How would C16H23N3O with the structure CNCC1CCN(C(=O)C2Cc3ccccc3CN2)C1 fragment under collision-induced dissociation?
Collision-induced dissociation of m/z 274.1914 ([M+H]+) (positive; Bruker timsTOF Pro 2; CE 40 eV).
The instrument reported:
strong (>30%): 132.081 [C9H10N+] 130.066 [C9H8N+]
medium (5-30%): 117.058 [C8H7N+] 115.124 [C6H15N2+] 115.055 [C9H7+] 84.082 [C5H10N+]
weak (<5%): 105.070 [C8H9+]
CCS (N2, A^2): 167.3
